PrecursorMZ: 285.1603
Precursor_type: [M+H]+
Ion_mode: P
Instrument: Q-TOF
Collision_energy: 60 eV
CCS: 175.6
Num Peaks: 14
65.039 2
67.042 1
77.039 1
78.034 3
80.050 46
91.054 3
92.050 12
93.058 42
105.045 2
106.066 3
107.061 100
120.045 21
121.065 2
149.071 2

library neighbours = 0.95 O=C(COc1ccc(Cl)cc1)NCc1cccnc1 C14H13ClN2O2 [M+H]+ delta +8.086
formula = C17H20N2O2
smiles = Cc1cc(C)c(OCC(=O)NCc2cccnc2)c(C)c1
